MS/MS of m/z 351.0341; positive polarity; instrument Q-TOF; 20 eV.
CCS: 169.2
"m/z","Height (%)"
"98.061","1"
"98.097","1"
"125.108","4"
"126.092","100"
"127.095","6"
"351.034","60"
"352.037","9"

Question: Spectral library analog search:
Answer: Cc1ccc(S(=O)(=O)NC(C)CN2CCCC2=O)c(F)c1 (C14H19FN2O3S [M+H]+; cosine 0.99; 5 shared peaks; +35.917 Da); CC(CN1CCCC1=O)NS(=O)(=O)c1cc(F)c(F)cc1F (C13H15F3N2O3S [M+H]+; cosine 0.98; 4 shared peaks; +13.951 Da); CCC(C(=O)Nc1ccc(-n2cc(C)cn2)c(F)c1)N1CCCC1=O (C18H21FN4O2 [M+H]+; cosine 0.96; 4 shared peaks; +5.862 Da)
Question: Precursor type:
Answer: [M+H]+
Question: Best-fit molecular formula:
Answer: C13H16Cl2N2O3S
Question: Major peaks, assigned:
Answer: 126.092 C7H12NO+; 125.108 C7H13N2+
Question: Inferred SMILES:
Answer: CC(CN1CCCC1=O)NS(=O)(=O)c1c(Cl)cccc1Cl
